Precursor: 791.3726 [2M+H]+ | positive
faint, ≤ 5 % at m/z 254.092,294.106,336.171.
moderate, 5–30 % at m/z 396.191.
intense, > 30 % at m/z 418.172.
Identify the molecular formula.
C20H24F3N3O2
Functional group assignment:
amide; benzene ring; trifluoromethyl
In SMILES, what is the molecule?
CC(Cc1nc(CC(=O)NC2CCCCC2)no1)c1cccc(C(F)(F)F)c1
Which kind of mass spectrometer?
Bruker timsTOF Pro 2
CE:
stepped 20/40/60 eV
Collision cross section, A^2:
265.8
